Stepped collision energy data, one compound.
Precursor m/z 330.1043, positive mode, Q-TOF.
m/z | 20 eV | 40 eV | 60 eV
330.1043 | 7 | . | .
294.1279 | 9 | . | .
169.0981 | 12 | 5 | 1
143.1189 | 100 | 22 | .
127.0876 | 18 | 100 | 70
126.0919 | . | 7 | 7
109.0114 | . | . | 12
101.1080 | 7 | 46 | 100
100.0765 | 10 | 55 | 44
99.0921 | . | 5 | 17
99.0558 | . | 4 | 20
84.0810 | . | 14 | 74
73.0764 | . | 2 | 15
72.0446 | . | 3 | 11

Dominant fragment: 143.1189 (C7H15N2O+) at low energy, 101.1080 (C5H13N2+) at high energy.
Which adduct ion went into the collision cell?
[M+H]+
Major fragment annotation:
169.0981 C8H13N2O2+; 143.1189 C7H15N2O+; 127.0876 C6H11N2O+; 109.0114 C6H5S+; 101.1080 C5H13N2+; 100.0765 C5H10NO+; 99.0921 C5H11N2+; 99.0558 C4H7N2O+
What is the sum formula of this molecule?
C14H20ClN3O2S
Best-matching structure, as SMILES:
CC(=O)N1CCCN(C(=O)NCCc2ccc(Cl)s2)CC1
Best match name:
4-acetyl-N-[2-(5-chlorothiophen-2-yl)ethyl]-1,4-diazepane-1-carboxamide
